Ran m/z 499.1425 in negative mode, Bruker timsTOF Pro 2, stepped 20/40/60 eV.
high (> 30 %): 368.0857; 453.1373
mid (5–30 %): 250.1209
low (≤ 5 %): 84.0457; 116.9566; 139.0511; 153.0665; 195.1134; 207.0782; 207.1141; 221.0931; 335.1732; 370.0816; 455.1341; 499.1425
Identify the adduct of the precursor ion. [M+HCOO]-
Calculated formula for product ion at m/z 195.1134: C10H15N2O2-
Can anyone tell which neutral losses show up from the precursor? CH2O2 (formic acid from the adduct) to 453.1373
Formula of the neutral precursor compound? C20H27ClN4O4S
Identify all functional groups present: amide; lactam; piperidine; thiophene; aryl chloride
Structure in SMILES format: O=C(CCN1CCCC1=O)NCCNC(=O)C1CCCN(C(=O)c2cc(Cl)cs2)C1
